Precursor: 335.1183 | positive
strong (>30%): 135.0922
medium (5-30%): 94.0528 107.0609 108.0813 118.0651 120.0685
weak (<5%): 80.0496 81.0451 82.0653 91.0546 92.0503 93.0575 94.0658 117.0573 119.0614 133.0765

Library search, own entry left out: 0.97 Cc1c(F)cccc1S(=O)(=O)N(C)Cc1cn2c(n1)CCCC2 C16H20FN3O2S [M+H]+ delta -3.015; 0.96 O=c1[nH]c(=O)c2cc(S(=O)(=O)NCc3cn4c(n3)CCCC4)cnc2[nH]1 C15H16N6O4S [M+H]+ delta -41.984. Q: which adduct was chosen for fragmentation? [M+H]+. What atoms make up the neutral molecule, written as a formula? C15H18N4O3S. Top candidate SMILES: NC(=O)c1cccc(S(=O)(=O)NCc2cn3c(n2)CCCC3)c1. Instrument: Bruker timsTOF Pro 2. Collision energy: 60 eV. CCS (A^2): 171.6.
